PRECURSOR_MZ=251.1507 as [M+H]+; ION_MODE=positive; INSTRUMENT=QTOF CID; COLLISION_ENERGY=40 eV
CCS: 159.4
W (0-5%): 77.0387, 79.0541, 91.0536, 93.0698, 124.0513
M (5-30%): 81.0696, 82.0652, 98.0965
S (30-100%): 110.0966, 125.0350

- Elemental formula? C12H18N4O2
- Proposed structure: C1CC2(C1)NCCC2NC(=O)c1cc(O)n(C)n1
